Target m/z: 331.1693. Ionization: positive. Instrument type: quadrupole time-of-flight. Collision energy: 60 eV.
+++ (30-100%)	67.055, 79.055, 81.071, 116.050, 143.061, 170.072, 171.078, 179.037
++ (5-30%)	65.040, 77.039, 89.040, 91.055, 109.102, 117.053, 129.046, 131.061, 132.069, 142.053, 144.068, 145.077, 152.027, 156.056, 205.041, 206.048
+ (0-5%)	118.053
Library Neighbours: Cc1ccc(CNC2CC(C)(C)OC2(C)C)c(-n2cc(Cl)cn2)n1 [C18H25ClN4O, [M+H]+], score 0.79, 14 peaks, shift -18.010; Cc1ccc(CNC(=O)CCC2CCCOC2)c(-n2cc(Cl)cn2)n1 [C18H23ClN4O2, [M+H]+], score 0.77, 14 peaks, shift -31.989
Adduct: [M+H]+
Neutral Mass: 330.1611
Candidate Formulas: C15H26N2O4S (+2.1 ppm), C18H23ClN4 (+2.7 ppm), C12H25ClF2N4O2 (-4.2 ppm), C16H27O5P (+7.3 ppm), C8H18F4N10 (-9.6 ppm); 46 CHNOPSFCl formulas within 10 ppm
Formula: C18H23ClN4
Fragments: 170.072 C10H8N3+, 79.055 C6H7+, 67.055 C5H7+
Smiles: Cc1ccc(CNC(C)C2CC2C2CC2)c(-n2cc(Cl)cn2)n1
